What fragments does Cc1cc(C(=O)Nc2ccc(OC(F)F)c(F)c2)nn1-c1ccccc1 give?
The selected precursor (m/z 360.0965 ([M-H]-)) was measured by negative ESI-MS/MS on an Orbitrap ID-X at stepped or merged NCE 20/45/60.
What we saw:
over 30%: 92.0504 [C6H6N-] 157.0765 [C10H9N2-] 360.0968 [C18H13F3N3O2-]
5 to 30%: 64.0189 [C4H2N-] 116.0505
up to 5%: 44.9978
